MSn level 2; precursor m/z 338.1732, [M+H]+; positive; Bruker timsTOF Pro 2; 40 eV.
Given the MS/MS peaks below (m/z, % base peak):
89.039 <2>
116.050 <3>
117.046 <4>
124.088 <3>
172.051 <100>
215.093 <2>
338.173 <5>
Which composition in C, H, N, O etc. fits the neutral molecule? C17H19N7O. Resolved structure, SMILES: CC(C)c1nnc2n1CCN(C(=O)c1cnn(-c3ccccc3)n1)C2.
